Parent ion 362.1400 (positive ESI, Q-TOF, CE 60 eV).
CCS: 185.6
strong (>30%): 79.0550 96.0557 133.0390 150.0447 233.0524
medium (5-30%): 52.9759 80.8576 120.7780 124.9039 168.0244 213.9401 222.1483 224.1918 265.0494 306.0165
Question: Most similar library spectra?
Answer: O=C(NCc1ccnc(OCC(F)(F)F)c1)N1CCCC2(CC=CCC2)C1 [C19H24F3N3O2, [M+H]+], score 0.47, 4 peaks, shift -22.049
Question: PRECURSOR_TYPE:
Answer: [M+Na]+
Question: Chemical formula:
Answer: C17H25NO4S
Question: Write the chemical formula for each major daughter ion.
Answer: 233.0524 C12H11NO2S+, 96.0557 C4H9NaO+, 79.0550 C6H7+
Question: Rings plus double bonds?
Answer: 6
Question: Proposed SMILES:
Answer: CCc1cccc(S(=O)(=O)N2CCCC2C2COCCC2O)c1
